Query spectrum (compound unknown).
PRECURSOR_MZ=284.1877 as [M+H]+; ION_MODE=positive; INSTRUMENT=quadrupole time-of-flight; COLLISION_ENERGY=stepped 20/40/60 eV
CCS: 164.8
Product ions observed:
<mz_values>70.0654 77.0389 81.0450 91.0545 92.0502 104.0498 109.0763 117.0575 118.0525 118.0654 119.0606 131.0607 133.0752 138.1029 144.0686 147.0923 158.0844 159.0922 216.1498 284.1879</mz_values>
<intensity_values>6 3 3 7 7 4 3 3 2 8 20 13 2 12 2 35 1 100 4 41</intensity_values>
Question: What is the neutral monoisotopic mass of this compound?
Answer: 283.1797
Question: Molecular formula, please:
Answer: C16H21N5
Question: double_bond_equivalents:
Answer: 9
Question: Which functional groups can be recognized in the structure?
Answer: secondary amine, benzene ring, imidazole, pyrazole
Question: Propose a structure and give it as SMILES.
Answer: c1ccc2c(c1)nc(CNC(C)Cn1cccn1)n2CC
